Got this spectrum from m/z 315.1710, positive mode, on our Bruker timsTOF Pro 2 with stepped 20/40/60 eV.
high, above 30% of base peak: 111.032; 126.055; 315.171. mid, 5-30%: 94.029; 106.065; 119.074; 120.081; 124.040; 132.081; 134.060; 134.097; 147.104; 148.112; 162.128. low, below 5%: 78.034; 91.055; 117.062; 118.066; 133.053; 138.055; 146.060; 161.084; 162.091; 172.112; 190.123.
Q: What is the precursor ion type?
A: [M+H]+
Q: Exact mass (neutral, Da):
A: 314.1630
Q: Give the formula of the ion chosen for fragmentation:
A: C18H23N2O3+
Q: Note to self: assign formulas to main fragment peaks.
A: 126.055 C6H8NO2+, 124.040 C6H6NO2+, 111.032 C5H5NO2+
Q: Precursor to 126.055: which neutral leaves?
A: C12H15NO
Q: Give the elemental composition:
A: C18H22N2O3
Q: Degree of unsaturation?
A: 9
Q: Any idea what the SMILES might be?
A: c1cnc(OC)c(OCC(=O)Nc2c(CC)cccc2CC)c1
